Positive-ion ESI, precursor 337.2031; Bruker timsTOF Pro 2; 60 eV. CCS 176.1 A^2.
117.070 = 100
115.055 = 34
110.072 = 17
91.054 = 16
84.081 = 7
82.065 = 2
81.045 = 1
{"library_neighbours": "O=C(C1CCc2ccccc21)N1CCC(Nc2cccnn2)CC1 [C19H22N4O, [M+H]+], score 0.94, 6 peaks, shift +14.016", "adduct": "[M+H]+", "formula": "C20H24N4O", "groups": "amide, benzene ring, piperidine", "smiles": "CN(c1cccnn1)C1CCN(C(=O)C2CCc3ccccc32)CC1"}
